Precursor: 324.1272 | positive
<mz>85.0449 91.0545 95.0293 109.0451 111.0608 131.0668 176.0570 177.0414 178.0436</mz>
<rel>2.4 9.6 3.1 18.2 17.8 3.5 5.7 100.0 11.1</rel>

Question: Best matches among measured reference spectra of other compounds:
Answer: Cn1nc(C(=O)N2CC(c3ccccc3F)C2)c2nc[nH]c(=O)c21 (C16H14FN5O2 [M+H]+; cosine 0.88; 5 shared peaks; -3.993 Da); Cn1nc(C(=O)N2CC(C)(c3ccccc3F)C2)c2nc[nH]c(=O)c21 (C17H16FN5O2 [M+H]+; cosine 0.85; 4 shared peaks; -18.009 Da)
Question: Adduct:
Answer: [M+H]+
Question: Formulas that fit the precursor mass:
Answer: C9H18F5N5S (-1.2 ppm), C14H15F2N5O2 (+1.7 ppm), C14H24ClFNO2P (-5.6 ppm), C10H21ClF3N3O3 (-7.5 ppm), C11H19F2N5O2S (-8.8 ppm); 44 CHNOPSFCl formulas within 10 ppm
Question: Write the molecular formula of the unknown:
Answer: C14H15F2N5O2
Question: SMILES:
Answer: Cn1cnc2c(C(=O)NCC34CCCC3C4(F)F)n[nH]c2c1=O
Question: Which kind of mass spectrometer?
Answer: Bruker timsTOF Pro 2
Question: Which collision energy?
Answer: 40 eV
Question: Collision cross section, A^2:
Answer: 173.7
